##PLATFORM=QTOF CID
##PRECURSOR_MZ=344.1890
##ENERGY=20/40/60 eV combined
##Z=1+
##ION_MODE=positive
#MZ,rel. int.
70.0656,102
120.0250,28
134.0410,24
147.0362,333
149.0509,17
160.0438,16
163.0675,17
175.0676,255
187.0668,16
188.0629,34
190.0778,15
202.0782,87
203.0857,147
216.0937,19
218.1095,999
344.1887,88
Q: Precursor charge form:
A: [M+H]+
Q: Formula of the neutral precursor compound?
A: C18H22FN5O
Q: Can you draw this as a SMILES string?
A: CC(C)Cc1nc(CN2CCN(c3ccc(C#N)cc3F)CC2)no1
